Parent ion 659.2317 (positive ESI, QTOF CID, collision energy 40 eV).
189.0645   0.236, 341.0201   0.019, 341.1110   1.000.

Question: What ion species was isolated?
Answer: [2M+Na]+
Question: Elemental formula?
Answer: C16H18N2O5
Question: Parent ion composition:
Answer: C32H36N4NaO10+
Question: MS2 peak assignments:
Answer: 341.1110 C16H18N2NaO5+; 189.0645 C8H10N2NaO2+
Question: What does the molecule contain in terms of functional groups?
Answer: carboxylic acid; amide; methoxy; carbamate; benzene ring
Question: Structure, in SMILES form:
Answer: COC(=O)Nc1cccc(NC(=O)C2CC=CCC2C(=O)O)c1
Question: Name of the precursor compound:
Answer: 6-({3-[(methoxycarbonyl)amino]phenyl}carbamoyl)cyclohex-3-ene-1-carboxylic acid
